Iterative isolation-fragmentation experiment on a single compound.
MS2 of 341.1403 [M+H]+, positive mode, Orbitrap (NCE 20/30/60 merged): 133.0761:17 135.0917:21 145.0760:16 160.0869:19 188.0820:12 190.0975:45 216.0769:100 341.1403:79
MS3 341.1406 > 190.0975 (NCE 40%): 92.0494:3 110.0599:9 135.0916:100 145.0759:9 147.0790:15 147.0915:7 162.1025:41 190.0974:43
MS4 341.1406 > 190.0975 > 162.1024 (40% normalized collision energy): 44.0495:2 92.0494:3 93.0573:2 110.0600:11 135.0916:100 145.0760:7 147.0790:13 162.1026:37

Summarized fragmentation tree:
C18H18FN4O2+ -(C8H6FNO)-> C10H12N3O+ -(CO)-> C9H12N3+
State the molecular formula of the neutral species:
C18H17FN4O2
Output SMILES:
Cc1ccn2c(=O)c(NC(=O)Nc3ccc(C)c(F)c3)c(C)nc2c1
